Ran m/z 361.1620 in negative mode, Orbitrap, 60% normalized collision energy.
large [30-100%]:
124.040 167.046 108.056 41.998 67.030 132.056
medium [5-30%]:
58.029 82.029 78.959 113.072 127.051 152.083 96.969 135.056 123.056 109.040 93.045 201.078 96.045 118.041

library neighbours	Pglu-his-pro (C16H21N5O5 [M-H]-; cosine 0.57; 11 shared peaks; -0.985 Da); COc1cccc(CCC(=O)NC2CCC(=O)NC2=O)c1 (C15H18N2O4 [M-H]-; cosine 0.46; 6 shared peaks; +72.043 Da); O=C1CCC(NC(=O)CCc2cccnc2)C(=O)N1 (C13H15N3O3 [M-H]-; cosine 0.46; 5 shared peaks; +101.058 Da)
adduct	[M-H]-
candidate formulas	C17H23FN6S (+1.1 ppm), C16H22N6O4 (-2.7 ppm), C24H23FO2 (+2.9 ppm); 32 CHNOPSFCl formulas within 5 ppm
formula	C16H22N6O4
fragments	167.046 C7H7N2O3-; 124.040 C6H6NO2-; 108.056 C5H6N3-; 67.030 C3H3N2-; 41.998 CNO-
class	Organic acids and derivatives > Carboxylic acids and derivatives > Amino acids, peptides, and analogues
groups	amide; lactam; pyrrolidine; imidazole
name	protirelin
smiles	NC(=O)C1CCCN1C(=O)C(Cc1cnc[nH]1)NC(=O)C1CCC(=O)N1
main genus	Homo
